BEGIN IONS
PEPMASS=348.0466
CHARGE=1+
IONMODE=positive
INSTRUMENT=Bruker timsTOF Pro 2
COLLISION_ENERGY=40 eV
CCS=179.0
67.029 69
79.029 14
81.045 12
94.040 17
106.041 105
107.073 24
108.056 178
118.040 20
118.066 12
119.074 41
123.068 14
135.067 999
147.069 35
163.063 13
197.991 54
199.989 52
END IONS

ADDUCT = [M+H]+
NEUTRAL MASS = 347.0382
PRECURSOR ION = C14H15BrN5O+
FRAGMENTS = 197.991 C8H9BrN+; 135.067 C6H7N4+; 119.074 C8H9N+; 108.056 C5H6N3+; 106.041 C5H4N3+
FORMULA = C14H14BrN5O
RDBE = 10
GROUPS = amide, nitrile, benzene ring, pyrazole, aryl bromide
SMILES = Cc1cc(NC(=O)Cn2nc(C)c(C#N)c2N)ccc1Br
